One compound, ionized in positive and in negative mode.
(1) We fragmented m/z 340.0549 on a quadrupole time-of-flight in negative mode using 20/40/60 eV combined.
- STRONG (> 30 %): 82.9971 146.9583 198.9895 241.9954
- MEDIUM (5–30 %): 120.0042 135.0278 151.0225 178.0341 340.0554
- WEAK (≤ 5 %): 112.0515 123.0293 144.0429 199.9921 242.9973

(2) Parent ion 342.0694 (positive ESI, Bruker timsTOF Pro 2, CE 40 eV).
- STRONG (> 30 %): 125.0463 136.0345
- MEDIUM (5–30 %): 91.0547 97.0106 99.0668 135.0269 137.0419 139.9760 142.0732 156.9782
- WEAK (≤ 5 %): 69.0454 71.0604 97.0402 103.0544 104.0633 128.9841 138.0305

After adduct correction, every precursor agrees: 341.0622 from 340.0549 as [M-H]-; 341.0621 from 342.0694 as [M+H]+.
What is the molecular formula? C12H15N5O3S2. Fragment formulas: from the [M-H]- precursor, 241.9954 C9H8NO3S2-; 198.9895 C8H7O2S2-; 178.0341 C9H8NOS-; 146.9583 C4H3O2S2-; 82.9971 C4H3S-. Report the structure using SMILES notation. CC1CC(NC(=O)Nc2cn(C)nn2)c2ccsc2S1(=O)=O.
